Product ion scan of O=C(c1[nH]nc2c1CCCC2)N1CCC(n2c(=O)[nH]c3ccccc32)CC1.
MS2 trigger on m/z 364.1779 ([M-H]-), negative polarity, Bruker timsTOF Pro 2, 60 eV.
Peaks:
- Intense [above 30% of base peak]: 133.0412
- Moderate [5-30%]: 132.0333,216.1148
